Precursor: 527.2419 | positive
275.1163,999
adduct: [2M+Na]+
formula: C16H16N2O
fragments: 275.1163 C16H16N2NaO+
instrument: Bruker timsTOF Pro 2
collision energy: 40 eV
ccs: 234.7
